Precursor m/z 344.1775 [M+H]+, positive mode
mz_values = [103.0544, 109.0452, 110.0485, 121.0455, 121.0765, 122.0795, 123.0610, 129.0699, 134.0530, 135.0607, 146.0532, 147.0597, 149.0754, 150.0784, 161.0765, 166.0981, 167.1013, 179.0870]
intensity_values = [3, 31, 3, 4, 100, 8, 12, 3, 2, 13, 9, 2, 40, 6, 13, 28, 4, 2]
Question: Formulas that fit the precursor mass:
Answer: C19H22FN3O2 (+1.8 ppm), C12H30N3O4PS (+2.2 ppm), C13H24F3N3O4 (-4.9 ppm), C10H26ClN7O4 (-9.5 ppm); 44 CHNOPSFCl formulas within 10 ppm
Question: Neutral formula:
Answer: C19H22FN3O2
Question: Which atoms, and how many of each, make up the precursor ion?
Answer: C19H23FN3O2+
Question: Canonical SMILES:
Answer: c1ccc(F)cc1C1(NC(=O)c2cc(N(C)C)ccn2)CCOCC1
Question: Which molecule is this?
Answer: 4-(dimethylamino)-N-[4-(3-fluorophenyl)oxan-4-yl]pyridine-2-carboxamide
Question: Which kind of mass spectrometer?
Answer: Bruker timsTOF Pro 2
Question: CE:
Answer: 40 eV
Question: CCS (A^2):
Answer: 186.4
